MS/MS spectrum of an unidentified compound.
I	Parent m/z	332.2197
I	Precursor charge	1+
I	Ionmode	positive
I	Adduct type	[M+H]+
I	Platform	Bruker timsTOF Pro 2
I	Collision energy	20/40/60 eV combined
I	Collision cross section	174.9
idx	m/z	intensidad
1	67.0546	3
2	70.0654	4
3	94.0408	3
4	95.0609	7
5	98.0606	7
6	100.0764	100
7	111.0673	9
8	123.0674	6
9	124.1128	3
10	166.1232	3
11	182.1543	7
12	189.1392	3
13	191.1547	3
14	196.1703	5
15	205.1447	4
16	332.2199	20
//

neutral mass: 331.2121
diagnostic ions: 100.0764 = methylene-morpholinium
formula: C16H25N7O
smiles: c1cc2nnnn2nc1NCC1(CN2CCOCC2)CCCCC1
